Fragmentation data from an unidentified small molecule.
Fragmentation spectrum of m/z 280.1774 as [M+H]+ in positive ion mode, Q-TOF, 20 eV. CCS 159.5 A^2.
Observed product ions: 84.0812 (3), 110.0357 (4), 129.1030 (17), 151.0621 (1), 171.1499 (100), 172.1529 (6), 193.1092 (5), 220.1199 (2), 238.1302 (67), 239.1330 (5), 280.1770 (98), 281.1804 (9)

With [M+H]+ as the ion type, we get M = 280.1774 - 1.0073 = 279.1701.
How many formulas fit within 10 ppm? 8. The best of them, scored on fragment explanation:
C10H22FN5O3 -1.9 ppm, 60%
C13H21N5O2 +2.1 ppm, 91%
C11H26N3O3P -3.8 ppm, 89%
C12H26ClN3O2 -4.4 ppm, 89%
Result: C13H21N5O2 (+2.1 ppm, RDBE 6). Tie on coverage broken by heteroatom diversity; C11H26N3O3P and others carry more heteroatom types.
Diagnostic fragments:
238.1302 C10H16N5O2+, loss of C3H6
193.1092 C9H13N4O+, loss of morpholine (C4H9NO)
171.1499 C9H19N2O+, loss of C4H3N3O
129.1030 C6H13N2O+, loss of C7H9N3O
110.0357 C4H4N3O+, loss of C9H18N2O
The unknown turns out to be 1-[2-methyl-4-(morpholin-4-yl)pyrrolidin-1-yl]-2-(1H-1,2,4-triazol-3-yl)ethan-1-one; its formula is C13H21N5O2 and its SMILES is CC1CC(N2CCOCC2)CN1C(=O)Cc1nc[nH]n1.
